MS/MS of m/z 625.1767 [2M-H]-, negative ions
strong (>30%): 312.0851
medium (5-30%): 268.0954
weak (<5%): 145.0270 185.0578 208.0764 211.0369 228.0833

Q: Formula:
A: C15H14F3NO3
Q: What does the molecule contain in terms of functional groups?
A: carboxylic acid, amide, benzene ring, trifluoromethyl
Q: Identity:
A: 1-{2-[2-(trifluoromethyl)phenyl]cyclopropaneamido}cyclopropane-1-carboxylic acid
Q: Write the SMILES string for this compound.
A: O=C(NC1(C(=O)O)CC1)C1CC1c1ccccc1C(F)(F)F
Q: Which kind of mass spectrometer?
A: Bruker timsTOF Pro 2
Q: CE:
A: stepped 20/40/60 eV
Q: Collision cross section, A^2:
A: 231.5
